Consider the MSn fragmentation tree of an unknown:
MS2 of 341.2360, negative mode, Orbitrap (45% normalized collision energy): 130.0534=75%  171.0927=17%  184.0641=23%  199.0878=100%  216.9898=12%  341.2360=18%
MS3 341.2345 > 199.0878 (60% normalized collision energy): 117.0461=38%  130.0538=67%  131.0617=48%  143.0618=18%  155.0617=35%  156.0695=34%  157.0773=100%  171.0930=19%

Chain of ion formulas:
C20H29N4O- -(C8H18N2)-> C12H11N2O-
{"adduct": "[M-H]-", "formula": "C20H30N4O", "smiles": "CN(C)CC1CCN(C(=O)C(C)(C)Cc2nc3ccccc3[nH]2)CC1"}
